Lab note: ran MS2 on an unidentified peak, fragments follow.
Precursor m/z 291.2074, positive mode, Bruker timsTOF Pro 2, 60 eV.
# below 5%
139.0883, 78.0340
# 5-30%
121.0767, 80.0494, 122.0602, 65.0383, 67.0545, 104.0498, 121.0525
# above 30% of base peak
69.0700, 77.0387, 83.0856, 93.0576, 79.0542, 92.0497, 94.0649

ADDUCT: [M+H]+
NEUTRAL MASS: 290.1994
PRECURSOR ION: C17H27N2O2+
FRAGMENTS: 93.0576 C6H7N+; 83.0856 C6H11+; 79.0542 C6H7+; 77.0387 C6H5+; 69.0700 C5H9+
FORMULA: C17H26N2O2
RDBE: 6
GROUPS: amide; alcohol; pyridine
SMILES: CC1CC(C(=O)NCc2cccc(CO)n2)CC(C)(C)C1
